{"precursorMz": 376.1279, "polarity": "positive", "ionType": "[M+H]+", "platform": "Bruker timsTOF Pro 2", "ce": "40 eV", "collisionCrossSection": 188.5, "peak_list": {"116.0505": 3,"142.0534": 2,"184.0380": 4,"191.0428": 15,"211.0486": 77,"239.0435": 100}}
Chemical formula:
C19H16F3N3O2
Groups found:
amide; methoxy; benzene ring; pyrazole; trifluoromethyl
Resolved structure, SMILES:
COc1ccc(C)cc1NC(=O)c1cccc(-n2ccc(C(F)(F)F)n2)c1
